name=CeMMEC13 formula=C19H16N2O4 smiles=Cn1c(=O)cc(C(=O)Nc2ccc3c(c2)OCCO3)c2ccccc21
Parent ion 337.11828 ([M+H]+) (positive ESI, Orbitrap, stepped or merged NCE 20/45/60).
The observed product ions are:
89.03827	181
95.03630	92
106.06492	120
130.06492	239
134.05988	452
150.05481	63
151.06268	87
158.05987	690
159.06776	415
160.07555	114
186.05498	261
337.11823	999
